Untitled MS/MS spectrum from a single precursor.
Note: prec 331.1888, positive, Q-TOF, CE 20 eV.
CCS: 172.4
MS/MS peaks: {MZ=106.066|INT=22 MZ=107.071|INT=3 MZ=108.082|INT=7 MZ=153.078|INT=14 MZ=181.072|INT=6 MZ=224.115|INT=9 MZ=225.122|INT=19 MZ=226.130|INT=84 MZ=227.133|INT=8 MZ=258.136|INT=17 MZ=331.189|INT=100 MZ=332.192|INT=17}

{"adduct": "[M+H]+", "formula": "C16H22N6O2", "smiles": "CC(c1ccccn1)N1CCn2c(nn(CC(=O)N(C)C)c2=O)C1"}
